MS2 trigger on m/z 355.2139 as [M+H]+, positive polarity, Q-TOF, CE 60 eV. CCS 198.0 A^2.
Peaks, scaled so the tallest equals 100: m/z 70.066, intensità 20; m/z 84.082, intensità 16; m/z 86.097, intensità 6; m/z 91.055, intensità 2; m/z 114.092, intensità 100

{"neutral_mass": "354.2056", "precursor_ion": "C20H27N4O2+", "fragments": "114.092 C6H12NO+; 86.097 C5H12N+; 84.082 C5H10N+; 70.066 C4H8N+", "formula": "C20H26N4O2", "smiles": "CC1c2ccccc2CCN1C(=O)c1cnn(CCN2CCOCC2)c1"}
